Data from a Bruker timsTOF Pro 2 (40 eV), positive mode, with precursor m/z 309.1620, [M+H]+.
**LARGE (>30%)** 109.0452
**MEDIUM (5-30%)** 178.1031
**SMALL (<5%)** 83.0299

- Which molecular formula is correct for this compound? C16H21FN2O3
- Main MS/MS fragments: 178.1031 C11H13FN+; 109.0452 C7H6F+
- Do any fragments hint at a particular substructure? 109.0452 = fluorobenzyl
- What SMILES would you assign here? CN(CCC(=O)O)C(=O)C1CCCN1Cc1ccc(F)cc1
